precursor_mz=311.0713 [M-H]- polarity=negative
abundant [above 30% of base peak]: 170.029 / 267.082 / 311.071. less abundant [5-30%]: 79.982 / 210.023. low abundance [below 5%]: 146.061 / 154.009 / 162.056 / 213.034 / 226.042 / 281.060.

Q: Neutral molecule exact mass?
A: 312.0780
Q: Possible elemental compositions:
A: C13H16N2O5S (+1.9 ppm), C18H13FO4 (-3.9 ppm), C14H17O6P (+7.4 ppm); 68 CHNOPSFCl formulas within 10 ppm
Q: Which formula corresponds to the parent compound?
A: C13H16N2O5S
Q: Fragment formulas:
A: 267.082 C12H15N2O3S-, 210.023 C9H8NO3S-, 170.029 C7H8NO2S-, 79.982 H2NO2S-
Q: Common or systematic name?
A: 1-(3-methyl-4-sulfamoylbenzoyl)pyrrolidine-3-carboxylic acid
Q: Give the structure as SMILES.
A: Cc1cc(C(=O)N2CCC(C(=O)O)C2)ccc1S(N)(=O)=O
Q: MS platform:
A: Bruker timsTOF Pro 2
Q: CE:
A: 20/40/60 eV combined
Q: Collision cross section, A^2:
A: 168.7
